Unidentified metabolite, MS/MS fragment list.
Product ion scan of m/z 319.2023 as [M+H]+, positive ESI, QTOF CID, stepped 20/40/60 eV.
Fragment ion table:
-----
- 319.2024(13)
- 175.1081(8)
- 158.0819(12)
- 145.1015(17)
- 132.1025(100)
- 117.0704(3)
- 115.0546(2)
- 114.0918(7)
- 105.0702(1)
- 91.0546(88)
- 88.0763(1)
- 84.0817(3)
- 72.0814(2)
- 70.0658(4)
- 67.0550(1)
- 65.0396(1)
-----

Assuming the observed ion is [M+H]+, M is 319.2023 - 1.0073 = 318.1950 Da.
Formula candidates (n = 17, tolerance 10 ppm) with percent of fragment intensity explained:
C15H27FN2O4 -1.5 ppm, 56%
C18H26N2O3 +2.1 ppm, 99%
C12H27N6O2P +5.4 ppm, 83%
C11H23FN8O2 +7.0 ppm, 83%
C15H30N2O3S -8.5 ppm, 55%
Scoring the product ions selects C18H26N2O3 (mass error +2.1 ppm, RDBE 7).
Consistent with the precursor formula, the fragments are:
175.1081 C7H15N2O3+, loss of C11H12
158.0819 C7H12NO3+, loss of C11H15N
145.1015 C11H13+, loss of C7H14N2O3
132.1025 C6H14NO2+, loss of C12H13NO
117.0704 C9H9+, loss of C9H18N2O3
114.0918 C6H12NO+, loss of C12H15NO2
91.0546 C7H7+, loss of C11H20N2O3; benzyl/tropylium
70.0658 C4H8N+, loss of C14H19NO3
This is 2-(hydroxymethyl)-6-methyl-N-(1-phenylpent-4-en-1-yl)morpholine-4-carboxamide (C18H26N2O3): C=CCCC(NC(=O)N1CC(C)OC(CO)C1)c1ccccc1
